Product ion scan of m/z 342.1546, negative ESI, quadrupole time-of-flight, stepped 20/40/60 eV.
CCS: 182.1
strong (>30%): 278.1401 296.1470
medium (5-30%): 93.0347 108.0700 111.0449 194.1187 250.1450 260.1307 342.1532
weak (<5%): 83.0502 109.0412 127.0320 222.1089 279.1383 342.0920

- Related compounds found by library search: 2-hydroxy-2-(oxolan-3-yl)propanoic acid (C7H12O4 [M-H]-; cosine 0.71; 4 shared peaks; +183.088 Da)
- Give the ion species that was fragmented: [M+HCOO]-
- If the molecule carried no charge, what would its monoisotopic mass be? 297.1576
- Which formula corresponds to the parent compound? C15H23NO5
- Write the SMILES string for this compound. O=C(NC1CCOC(C2CC2)C1)C1=CC(O)C(O)C(O)C1
